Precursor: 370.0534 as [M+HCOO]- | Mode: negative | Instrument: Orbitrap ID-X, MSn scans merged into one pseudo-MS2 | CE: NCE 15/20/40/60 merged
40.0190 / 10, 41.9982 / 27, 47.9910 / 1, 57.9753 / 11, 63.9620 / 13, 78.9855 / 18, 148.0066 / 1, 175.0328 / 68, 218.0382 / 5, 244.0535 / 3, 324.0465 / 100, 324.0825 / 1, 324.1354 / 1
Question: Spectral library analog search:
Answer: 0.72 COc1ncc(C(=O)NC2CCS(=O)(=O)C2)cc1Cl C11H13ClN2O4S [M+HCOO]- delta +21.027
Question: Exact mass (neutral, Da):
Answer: 325.0555
Question: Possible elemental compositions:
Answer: C13H15N3O3S2 (-0.9 ppm), C10H19ClF3NOS2 (+1.0 ppm), C7H12ClF4N5O3 (-3.9 ppm); 42 CHNOPSFCl formulas within 5 ppm
Question: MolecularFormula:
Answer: C13H15N3O3S2
Question: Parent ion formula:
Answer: C14H16N3O5S2-
Question: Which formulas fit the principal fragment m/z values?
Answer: 175.0328 C9H7N2S-; 78.9855 CH3O2S-; 63.9620 O2S-; 57.9753 CNS-; 41.9982 CNO-; 40.0190 C2H2N-
Question: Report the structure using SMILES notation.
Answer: s1nc(-c2ccccc2)cc1NC(=O)NCCS(C)(=O)=O
